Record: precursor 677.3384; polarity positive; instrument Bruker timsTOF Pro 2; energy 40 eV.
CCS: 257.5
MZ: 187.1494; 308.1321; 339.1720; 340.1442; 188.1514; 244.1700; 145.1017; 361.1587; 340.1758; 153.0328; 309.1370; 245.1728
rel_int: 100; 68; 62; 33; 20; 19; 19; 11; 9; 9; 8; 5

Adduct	[2M+H]+
Formula	C17H26N2O3S
Smiles	CNS(=O)(=O)CC(=O)N1CCCCC1c1ccc(C(C)C)cc1
Name	N-methyl-2-oxo-2-{2-[4-(propan-2-yl)phenyl]piperidin-1-yl}ethane-1-sulfonamide
